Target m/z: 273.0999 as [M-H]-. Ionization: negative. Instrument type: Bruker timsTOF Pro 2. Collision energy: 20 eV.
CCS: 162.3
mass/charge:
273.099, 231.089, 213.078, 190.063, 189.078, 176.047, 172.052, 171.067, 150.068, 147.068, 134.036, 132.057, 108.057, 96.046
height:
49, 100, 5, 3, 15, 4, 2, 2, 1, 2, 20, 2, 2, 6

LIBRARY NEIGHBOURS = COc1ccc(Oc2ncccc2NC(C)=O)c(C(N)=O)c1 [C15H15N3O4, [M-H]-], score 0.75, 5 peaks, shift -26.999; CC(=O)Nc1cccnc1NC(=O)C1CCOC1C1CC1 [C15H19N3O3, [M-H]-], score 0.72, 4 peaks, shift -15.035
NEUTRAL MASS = 274.1066
CANDIDATE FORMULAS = C13H14N4O3 (+2.1 ppm), C10H21ClF2N2S (-3.7 ppm), C12H18O7 (+7.0 ppm); 26 CHNOPSFCl formulas within 10 ppm
FORMULA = C13H14N4O3
SMILES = CC(=O)Nc1cccnc1NC(=O)c1c(C)noc1C
